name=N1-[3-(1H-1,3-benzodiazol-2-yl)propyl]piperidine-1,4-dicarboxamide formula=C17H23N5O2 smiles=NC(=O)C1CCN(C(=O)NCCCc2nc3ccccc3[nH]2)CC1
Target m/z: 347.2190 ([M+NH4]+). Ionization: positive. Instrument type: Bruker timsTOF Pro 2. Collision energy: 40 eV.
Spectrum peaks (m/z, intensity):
ProductMz rel. int. label
194.129   1000      C10H16N3O+
175.087   36        C10H11N2O+
163.087   137       C9H11N2O+
154.098   399       C7H12N3O+
147.092   76        C9H11N2+
137.108   29        C8H13N2+
135.092   538       C8H11N2+
125.071   424       C6H9N2O+
109.076   50        C6H9N2+
108.081   27
98.060    129       C5H8NO+
97.076    59        C5H9N2+
70.066    23        C4H8N+
